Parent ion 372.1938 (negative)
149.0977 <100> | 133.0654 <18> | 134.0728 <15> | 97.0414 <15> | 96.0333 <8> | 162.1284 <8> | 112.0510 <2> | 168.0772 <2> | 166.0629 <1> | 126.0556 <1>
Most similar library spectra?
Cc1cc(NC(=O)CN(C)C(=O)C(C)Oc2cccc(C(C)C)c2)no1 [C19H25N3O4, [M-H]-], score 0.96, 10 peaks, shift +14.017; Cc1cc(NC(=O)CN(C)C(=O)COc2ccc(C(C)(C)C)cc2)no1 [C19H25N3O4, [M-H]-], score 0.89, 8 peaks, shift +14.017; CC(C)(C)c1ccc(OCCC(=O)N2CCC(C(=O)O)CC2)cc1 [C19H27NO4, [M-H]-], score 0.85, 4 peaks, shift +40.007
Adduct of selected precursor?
[M-H]-
Neutral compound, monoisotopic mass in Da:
373.2002
What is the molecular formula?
C20H27N3O4
Which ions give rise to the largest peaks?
149.0977 C10H13O-, 133.0654 C9H9O-, 97.0414 C4H5N2O-
Report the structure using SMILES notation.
Cc1cc(NC(=O)CN(C)C(=O)C(C)Oc2ccc(C(C)(C)C)cc2)no1
MS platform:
Bruker timsTOF Pro 2
Which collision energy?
60 eV
CCS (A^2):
198.9
